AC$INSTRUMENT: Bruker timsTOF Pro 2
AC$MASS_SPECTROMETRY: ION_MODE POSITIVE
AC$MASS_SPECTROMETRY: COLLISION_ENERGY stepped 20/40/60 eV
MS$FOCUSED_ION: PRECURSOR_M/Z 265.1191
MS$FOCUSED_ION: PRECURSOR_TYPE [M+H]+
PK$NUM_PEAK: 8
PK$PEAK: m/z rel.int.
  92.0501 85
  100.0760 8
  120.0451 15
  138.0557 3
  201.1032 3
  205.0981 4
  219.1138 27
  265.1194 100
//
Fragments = 219.1138 C12H15N2O2+; 120.0451 C7H6NO+; 92.0501 C6H6N+
Neutral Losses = CH2O2 (formic acid (or H2O + CO)) to 219.1138
Formula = C13H16N2O4
Rdbe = 7
Smiles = COC1(C(=O)O)CCN(C(=O)c2cccc(C)n2)C1
Name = 3-methoxy-1-(6-methylpyridine-2-carbonyl)pyrrolidine-3-carboxylic acid
